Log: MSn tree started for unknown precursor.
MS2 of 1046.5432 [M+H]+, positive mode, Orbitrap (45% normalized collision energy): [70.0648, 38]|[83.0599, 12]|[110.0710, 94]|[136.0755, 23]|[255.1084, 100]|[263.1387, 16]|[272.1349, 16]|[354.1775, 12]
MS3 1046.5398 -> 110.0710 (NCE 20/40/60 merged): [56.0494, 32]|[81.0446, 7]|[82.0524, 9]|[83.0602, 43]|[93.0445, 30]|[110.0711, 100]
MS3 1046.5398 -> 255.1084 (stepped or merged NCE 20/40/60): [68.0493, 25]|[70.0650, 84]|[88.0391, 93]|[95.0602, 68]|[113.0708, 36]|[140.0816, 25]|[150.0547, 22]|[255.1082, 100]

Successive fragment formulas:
C50H72N13O12+ -(C40H57N9O8)-> C10H15N4O4+
{"formula": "C50H71N13O12", "name": "Angiotensin ii", "smiles": "N1(C(=O)C(Cc2cnc[nH]2)NC(=O)C(NC(=O)C(Cc2ccc(O)cc2)NC(=O)C(NC(=O)C(CCCN=C(N)N)NC(=O)C(N)CC(=O)O)C(C)C)C(C)CC)CCCC1C(=O)NC(Cc1ccccc1)C(=O)O"}
